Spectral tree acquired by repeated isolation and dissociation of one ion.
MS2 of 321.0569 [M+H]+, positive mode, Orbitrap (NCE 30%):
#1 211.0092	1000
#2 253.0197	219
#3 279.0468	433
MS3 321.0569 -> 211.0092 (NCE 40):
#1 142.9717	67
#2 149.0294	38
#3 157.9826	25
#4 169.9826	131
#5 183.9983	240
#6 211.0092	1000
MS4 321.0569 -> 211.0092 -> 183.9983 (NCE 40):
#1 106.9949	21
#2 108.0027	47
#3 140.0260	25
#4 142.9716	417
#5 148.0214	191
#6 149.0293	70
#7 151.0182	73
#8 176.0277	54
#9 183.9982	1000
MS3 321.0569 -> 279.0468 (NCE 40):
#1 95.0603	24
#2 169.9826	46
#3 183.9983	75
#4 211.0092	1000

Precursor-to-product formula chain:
C14H14ClN4OS+ -(C5H6N2O)-> C9H8ClN2S+ -(CHN)-> C8H7ClNS+
C14H14ClN4OS+ -(C2H2O)-> C12H12ClN4S+
- what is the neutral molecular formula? C14H13ClN4OS
- Write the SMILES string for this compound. c1ccnn1CCN(C(C)=O)c1nc2c(Cl)cccc2s1
